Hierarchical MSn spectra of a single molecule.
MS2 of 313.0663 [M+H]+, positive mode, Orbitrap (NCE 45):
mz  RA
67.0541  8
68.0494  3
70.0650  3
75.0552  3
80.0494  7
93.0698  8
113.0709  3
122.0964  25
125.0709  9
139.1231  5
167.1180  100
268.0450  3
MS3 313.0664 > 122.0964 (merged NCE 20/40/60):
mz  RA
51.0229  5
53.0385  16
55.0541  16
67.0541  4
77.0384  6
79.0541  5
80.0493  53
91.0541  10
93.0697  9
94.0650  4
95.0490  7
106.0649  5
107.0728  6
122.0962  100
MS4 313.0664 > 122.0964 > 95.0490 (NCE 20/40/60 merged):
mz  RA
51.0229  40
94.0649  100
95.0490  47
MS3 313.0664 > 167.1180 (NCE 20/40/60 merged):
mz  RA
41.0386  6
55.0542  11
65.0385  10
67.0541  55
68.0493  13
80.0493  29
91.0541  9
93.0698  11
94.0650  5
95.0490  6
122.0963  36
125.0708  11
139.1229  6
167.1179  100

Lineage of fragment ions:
C12H18BrN4O+ -(C4H6BrN3O)-> C8H12N+
C12H18BrN4O+ -(C3H3BrN2)-> C9H15N2O+
1. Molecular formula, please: C12H17BrN4O
2. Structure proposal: n1(C2CC3CCC(C2)N3CC(N)=O)cc(Br)cn1
